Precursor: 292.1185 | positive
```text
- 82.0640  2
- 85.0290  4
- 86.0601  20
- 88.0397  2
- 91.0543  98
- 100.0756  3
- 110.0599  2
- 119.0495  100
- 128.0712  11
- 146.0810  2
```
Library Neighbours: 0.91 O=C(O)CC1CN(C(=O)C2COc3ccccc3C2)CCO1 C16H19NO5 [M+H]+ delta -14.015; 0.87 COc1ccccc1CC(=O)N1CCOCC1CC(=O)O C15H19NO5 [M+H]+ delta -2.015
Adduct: [M+H]+
Formula: C15H17NO5
Fragments: 128.0712 C6H10NO2+; 119.0495 C8H7O+; 91.0543 C7H7+; 86.0601 C4H8NO+; 85.0290 C4H5O2+
Smiles: O=C(O)CC1CN(C(=O)C2COc3ccccc32)CCO1
Name: 2-[4-(2,3-dihydro-1-benzofuran-3-carbonyl)morpholin-2-yl]acetic acid
Instrument: Bruker timsTOF Pro 2
Collision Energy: 40 eV
Ccs: 162.6
